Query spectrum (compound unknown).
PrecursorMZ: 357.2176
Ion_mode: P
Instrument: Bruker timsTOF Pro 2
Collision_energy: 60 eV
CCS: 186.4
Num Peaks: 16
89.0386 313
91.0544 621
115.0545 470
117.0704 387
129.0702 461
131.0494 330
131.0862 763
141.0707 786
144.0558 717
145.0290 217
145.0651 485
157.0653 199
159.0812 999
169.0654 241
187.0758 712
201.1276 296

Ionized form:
[M+H]+
Which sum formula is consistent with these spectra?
C21H28N2O3
Structure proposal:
N1(C(=O)C2CC23CCOc2ccc(C(C)C)cc23)CCCNC(=O)C1C
